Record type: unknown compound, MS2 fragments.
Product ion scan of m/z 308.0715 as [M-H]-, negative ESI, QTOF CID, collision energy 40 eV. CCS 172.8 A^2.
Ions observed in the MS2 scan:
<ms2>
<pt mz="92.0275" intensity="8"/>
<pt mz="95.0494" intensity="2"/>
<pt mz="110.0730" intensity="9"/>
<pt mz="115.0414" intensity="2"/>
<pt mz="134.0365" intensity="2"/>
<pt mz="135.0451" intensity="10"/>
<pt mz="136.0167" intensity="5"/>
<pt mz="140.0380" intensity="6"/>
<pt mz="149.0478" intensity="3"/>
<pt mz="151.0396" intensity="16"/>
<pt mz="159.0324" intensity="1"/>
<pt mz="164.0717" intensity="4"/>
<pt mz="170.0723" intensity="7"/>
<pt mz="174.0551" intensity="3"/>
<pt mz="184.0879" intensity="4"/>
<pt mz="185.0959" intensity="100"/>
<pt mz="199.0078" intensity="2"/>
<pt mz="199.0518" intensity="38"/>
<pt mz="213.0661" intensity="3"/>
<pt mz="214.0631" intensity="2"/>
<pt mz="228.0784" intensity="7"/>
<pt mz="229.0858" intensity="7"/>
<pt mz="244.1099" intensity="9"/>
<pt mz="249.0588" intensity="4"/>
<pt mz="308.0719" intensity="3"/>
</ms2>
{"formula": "C13H15N3O4S", "name": "methyl 4-[(1,3-dimethyl-1H-pyrazol-5-yl)sulfamoyl]benzoate", "smiles": "c1cc(C(=O)OC)ccc1S(=O)(=O)Nc1cc(C)nn1C"}
